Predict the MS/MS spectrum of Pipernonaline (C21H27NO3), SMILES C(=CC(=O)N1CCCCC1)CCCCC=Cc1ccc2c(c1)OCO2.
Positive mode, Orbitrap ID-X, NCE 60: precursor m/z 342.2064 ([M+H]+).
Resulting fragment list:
135.0438   100 "C8H7O2+"
131.0489   23 "C9H7O+"
103.0539   19 "C8H7+"
69.0696   18 "C5H9+"
86.0961   18 "C5H12N+"
138.0912   16 "C8H12NO+"
79.0540   10 "C6H7+"
84.0805   7 "C5H10N+"
129.0696   6 "C10H9+"
98.0962   5 "C6H12N+"
157.0647   4 "C11H9O+"
77.0383   4 "C6H5+"
